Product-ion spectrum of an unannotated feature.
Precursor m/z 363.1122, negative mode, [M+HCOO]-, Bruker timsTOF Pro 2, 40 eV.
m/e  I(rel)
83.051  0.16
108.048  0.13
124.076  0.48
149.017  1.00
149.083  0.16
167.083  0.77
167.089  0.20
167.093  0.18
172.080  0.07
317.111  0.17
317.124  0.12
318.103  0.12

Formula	C17H19ClN2O2
Smiles	Cc1noc(C)c1CCC(=O)NC1CCc2c(Cl)cccc21
